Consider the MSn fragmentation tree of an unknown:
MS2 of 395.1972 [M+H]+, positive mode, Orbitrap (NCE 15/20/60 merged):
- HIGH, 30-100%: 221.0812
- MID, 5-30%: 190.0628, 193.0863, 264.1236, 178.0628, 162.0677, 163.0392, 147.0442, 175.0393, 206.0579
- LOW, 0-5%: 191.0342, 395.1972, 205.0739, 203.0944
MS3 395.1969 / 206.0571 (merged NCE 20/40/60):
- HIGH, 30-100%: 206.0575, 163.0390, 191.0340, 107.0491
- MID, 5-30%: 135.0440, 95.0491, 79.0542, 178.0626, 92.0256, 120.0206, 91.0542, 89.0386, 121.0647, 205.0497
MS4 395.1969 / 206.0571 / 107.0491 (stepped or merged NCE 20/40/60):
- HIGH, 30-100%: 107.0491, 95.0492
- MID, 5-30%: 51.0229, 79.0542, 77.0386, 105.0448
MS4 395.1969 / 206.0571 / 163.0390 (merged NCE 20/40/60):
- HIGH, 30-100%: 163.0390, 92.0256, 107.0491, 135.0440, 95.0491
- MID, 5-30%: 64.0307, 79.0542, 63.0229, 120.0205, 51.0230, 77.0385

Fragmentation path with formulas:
C23H27N2O4+, minus C12H17N2 gives C11H10O4+, minus C4H3O3 gives C7H7O+
C23H27N2O4+, minus C12H17N2 gives C11H10O4+, minus C2H3O gives C9H7O3+
formula: C23H26N2O4
smiles: COc1cc(C=CC(=O)NCCn2c(C)cc3ccccc32)cc(OC)c1OC
name: TG4-155
